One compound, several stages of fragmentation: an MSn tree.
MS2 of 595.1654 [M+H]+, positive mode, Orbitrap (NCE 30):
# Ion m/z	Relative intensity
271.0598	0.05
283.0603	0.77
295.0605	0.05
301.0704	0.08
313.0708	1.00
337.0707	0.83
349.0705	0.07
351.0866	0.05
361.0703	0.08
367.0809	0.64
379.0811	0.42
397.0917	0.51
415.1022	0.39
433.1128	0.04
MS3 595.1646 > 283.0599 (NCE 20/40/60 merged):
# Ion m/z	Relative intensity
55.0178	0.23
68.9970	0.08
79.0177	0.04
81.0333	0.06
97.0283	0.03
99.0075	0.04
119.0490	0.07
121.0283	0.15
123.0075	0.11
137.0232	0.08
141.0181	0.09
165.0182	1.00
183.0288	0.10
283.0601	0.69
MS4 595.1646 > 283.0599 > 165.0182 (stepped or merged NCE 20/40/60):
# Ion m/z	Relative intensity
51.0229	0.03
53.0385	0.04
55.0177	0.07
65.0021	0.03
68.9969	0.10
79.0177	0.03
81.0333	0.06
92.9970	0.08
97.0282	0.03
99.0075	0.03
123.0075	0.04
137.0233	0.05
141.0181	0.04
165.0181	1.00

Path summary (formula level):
C27H31O15+ -(C11H20O10)-> C16H11O5+
FORMULA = C27H30O15
CLASS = Phenylpropanoids and polyketides > Flavonoids
NAME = Saponarin
SMILES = OC1C(c2c(OC3OC(CO)C(O)C(O)C3O)cc3oc(-c4ccc(O)cc4)cc(=O)c3c2O)OC(CO)C(O)C1O
REPORTED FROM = Plagiomnium cuspidatum, Hordeum vulgare, among others
